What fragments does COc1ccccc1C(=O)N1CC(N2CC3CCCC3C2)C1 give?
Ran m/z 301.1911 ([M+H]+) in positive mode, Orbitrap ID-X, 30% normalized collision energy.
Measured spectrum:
150.1276,999;135.0440,669;301.1914,117;124.1120,69;168.1384,38;258.1491,32;166.1465,25;192.1019,22
